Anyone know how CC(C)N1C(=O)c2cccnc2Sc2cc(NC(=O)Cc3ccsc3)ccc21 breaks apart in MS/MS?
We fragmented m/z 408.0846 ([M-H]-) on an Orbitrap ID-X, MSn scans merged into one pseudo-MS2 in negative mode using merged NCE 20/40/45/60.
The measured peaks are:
41.998=82 / 122.991=14 / 207.044=38 / 241.031=29 / 250.098=23 / 268.018=67 / 284.086=50 / 408.085=100
